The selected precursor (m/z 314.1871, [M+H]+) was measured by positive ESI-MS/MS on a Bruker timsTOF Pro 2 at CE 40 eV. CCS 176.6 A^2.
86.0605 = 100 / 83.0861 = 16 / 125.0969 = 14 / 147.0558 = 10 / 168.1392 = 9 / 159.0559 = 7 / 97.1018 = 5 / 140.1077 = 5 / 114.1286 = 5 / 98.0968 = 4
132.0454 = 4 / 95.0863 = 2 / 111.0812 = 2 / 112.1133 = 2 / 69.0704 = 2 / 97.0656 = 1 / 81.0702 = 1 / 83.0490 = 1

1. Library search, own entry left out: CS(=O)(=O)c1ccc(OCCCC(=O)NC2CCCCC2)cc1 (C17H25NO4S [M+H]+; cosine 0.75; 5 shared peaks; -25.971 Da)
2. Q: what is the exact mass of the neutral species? 313.1790
3. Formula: C18H23N3O2
4. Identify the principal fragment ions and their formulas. 168.1392 C10H18NO+, 147.0558 C8H7N2O+, 125.0969 C8H13O+, 86.0605 C4H8NO+, 83.0861 C6H11+
5. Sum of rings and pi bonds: 9
6. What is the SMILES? C1CC1(C)C(C)N(C)C(=O)CCn1ncc(=O)c2ccccc21
